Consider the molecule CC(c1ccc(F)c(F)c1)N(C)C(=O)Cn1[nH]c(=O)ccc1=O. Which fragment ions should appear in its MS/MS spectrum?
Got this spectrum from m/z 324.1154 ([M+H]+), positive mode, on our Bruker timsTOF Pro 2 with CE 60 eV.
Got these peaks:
80.0134 (832), 91.0547 (134), 101.0391 (999), 113.0345 (161), 115.0350 (153), 121.0452 (325), 125.0358 (254), 141.0512 (519)
CCS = 173.2
